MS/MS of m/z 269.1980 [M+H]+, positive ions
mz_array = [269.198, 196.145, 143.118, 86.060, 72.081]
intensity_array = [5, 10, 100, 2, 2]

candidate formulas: C10H25FN4O3 (-1.3 ppm), C13H24N4O2 (+3.0 ppm), C8H25ClN8 (+6.2 ppm)
formula: C13H24N4O2
fragments: 196.145 C10H18N3O+; 143.118 C7H15N2O+
smiles: CCNC(=O)CN(CC)Cc1nnc(C(C)(C)C)o1
name: 2-{[(5-tert-butyl-1,3,4-oxadiazol-2-yl)methyl](ethyl)amino}-N-ethylacetamide
instrument: Bruker timsTOF Pro 2
collision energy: stepped 20/40/60 eV
ccs: 168.9
